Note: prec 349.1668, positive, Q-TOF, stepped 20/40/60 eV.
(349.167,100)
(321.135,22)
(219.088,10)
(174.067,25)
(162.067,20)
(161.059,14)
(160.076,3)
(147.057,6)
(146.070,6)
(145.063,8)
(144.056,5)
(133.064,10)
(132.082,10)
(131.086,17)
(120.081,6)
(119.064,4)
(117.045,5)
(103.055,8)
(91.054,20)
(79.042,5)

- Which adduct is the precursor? [M+H]+
- Candidate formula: C20H20N4O2
- Output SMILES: O=C(COc1cccc(-n2cncn2)c1)NC1(c2ccccc2)CCC1
- Identified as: N-(1-phenylcyclobutyl)-2-[3-(1H-1,2,4-triazol-1-yl)phenoxy]acetamide
